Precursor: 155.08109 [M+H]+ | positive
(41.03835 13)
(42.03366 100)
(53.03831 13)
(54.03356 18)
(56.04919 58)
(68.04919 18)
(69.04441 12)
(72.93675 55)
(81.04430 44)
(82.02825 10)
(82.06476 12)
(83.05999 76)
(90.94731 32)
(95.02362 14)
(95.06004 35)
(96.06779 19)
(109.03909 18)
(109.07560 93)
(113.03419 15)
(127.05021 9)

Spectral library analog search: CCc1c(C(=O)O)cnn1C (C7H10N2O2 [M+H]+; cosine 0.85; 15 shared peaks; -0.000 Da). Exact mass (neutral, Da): 154.0742. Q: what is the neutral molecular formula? C7H10N2O2. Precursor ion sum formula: C7H11N2O2+. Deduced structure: O=C(O)c1nccn1C(C)C. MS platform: Orbitrap ID-X. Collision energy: 60% (normalized).
